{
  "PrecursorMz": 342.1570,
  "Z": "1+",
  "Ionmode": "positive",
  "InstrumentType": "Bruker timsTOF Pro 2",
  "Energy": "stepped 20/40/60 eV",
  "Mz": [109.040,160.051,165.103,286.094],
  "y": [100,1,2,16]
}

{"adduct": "[M+H]+", "formula": "C17H19N5O3", "smiles": "Cc1cc(C(=O)Nc2ccc(-c3noc(=O)[nH]3)cc2)nn1C(C)(C)C"}
